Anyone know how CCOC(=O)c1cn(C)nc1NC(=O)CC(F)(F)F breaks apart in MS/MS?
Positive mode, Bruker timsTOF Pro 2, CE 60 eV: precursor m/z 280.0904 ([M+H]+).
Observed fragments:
68.050 10
82.029 26
83.011 30
89.020 8
91.000 31
94.030 8
107.025 12
111.006 36
115.011 33
116.031 9
123.039 7
124.051 80
129.027 11
141.026 8
150.031 82
168.037 15
172.032 14
174.029 10
196.032 100
216.039 11
